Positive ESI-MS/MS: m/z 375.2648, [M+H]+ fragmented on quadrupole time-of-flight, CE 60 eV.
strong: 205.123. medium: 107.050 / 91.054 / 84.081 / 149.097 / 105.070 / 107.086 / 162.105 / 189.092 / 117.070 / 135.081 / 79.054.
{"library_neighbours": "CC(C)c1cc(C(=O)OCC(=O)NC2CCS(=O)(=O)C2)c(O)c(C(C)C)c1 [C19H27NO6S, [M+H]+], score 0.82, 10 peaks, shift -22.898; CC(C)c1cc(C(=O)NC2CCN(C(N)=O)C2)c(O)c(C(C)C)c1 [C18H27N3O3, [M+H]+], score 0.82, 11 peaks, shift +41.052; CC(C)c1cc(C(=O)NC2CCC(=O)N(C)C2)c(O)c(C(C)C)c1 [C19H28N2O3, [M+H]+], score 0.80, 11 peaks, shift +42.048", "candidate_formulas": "C15H34N8OS (-0.3 ppm), C19H35FN2O4 (-1.5 ppm), C22H34N2O3 (+1.6 ppm); 22 CHNOPSFCl formulas within 10 ppm", "formula": "C22H34N2O3", "fragments": "205.123 C13H17O2+; 189.092 C12H13O2+; 162.105 C11H14O+; 107.086 C8H11+; 107.050 C7H7O+; 105.070 C8H9+; 91.054 C7H7+; 84.081 C5H10N+", "diagnostic_ions": "91.054 = benzyl/tropylium, 84.081 = tetrahydropyridinium (piperidine type)", "smiles": "CC(C)C(=O)N1CCC(NC(=O)c2cc(C(C)C)cc(C(C)C)c2O)CC1"}
